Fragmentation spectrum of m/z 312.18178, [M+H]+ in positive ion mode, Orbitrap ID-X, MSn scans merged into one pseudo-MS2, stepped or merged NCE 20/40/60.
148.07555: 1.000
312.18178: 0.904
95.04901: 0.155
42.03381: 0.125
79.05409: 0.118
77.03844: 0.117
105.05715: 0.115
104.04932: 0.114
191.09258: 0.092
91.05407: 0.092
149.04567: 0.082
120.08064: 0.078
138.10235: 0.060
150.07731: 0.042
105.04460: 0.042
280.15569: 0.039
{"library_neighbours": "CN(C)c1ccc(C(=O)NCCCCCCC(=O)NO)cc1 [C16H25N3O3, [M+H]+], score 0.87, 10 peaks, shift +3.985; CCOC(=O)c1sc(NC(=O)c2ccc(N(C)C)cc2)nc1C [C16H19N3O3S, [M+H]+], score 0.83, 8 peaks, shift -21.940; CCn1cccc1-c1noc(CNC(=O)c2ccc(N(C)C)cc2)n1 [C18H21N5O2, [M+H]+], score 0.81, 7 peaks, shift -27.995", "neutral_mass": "311.1746", "candidate_formulas": "C17H21N5O (-0.3 ppm), C17H29NS2 (+1.2 ppm), C12H21F4N5 (+3.8 ppm), C14H22FN5O2 (-4.0 ppm); 10 CHNOPSFCl formulas within 5 ppm", "formula": "C17H21N5O", "fragments": "148.07555 C9H10NO+; 105.05715 C7H7N+; 79.05409 C6H7+; 77.03844 C6H5+; 42.03381 C2H4N+", "diagnostic_ions": "77.03844 = phenyl", "smiles": "c1(N2CCCC2)ncc(NC(=O)c2ccc(N(C)C)cc2)cn1", "name": "4-(DIMETHYLAMINO)-N-[2-(PYRROLIDIN-1-YL)PYRIMIDIN-5-YL]BENZAMIDE"}
